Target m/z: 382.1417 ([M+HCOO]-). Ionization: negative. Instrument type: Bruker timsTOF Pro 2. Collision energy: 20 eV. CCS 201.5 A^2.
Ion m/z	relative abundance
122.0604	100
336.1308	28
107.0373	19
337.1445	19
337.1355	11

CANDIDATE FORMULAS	C13H25Cl2N5O (-0.4 ppm), C19H19N3O3 (+2.5 ppm), C18H24ClNO3 (-2.9 ppm), C17H16FN7 (-4.8 ppm), C12H16FN9O2 (+7.1 ppm); 49 CHNOPSFCl formulas within 10 ppm
FORMULA	C19H19N3O3
GROUPS	methoxy, urea, benzene ring
SMILES	COc1ccc(NC(=O)NCCc2coc(-c3ccccc3)n2)cc1
